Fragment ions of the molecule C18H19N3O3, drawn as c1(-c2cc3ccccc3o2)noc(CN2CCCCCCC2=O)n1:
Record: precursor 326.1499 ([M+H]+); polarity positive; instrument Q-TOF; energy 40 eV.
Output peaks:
168.102 | 3 / 140.107 | 73 C8H14NO+
112.112 | 100 C7H14N+ / 99.081 | 4 C6H11O+
96.081 | 16 C6H10N+ / 95.085 | 4 C7H11+
84.080 | 4 C5H10N+ / 83.086 | 6 C6H11+
81.070 | 6 C6H9+ / 70.065 | 4 C4H8N+
